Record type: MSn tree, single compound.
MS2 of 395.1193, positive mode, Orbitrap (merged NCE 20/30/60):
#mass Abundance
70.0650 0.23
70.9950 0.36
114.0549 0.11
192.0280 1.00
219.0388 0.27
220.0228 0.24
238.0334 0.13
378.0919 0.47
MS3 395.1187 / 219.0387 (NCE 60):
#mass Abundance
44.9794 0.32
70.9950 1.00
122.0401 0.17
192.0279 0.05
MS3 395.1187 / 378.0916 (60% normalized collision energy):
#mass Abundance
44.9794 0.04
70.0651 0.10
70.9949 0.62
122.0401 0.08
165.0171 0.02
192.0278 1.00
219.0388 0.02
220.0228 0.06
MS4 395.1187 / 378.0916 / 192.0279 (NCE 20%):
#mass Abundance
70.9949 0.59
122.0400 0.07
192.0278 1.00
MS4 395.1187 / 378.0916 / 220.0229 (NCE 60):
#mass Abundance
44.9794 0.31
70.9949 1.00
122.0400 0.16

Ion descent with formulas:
C17H20FN4O4S+, minus C6H12N2O4 gives C11H8FN2S+
C17H20FN4O4S+, minus H3N gives C17H17FN3O4S+, minus C7H10N2O4 gives C10H7FNS+
C17H20FN4O4S+, minus H3N gives C17H17FN3O4S+, minus C6H10N2O3 gives C11H7FNOS+
{"adduct": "[M+H]+", "formula": "C17H19FN4O4S", "smiles": "Fc1ccccc1-c1nc(CC(=O)NC(CCCNC(N)=O)C(=O)O)cs1"}
